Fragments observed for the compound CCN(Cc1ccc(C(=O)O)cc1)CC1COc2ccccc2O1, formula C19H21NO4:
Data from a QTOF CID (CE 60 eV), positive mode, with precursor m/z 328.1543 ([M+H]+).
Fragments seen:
107.0494 ... 100 "C7H7O+"
135.0446 ... 25 "C8H7O2+"
77.0385 ... 16 "C6H5+"
79.0543 ... 3 "C6H7+"
91.0546 ... 3 "C7H7+"
CCS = 171.1
